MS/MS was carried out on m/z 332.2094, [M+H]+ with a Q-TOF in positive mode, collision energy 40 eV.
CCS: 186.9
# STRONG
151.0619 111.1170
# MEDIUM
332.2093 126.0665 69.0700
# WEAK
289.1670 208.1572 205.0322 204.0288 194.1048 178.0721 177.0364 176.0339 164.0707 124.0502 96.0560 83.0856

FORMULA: C17H25N5O2
SMILES: CC1CC(C)CC(C(=O)N(C)Cc2nnc3c(=O)n(C)ccn23)C1
